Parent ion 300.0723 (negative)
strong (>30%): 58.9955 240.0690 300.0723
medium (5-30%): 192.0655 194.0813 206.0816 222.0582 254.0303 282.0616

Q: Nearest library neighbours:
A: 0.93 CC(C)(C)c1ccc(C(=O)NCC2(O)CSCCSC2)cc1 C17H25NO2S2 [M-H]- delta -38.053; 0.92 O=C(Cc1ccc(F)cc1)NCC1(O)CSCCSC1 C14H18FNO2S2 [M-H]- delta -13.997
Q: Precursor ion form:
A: [M-H]-
Q: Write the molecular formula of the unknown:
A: C13H19NO3S2
Q: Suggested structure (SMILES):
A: Cc1cc(C(=O)NCC2(O)CSCCSC2)c(C)o1
Q: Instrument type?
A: Orbitrap ID-X
Q: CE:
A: 20% (normalized)
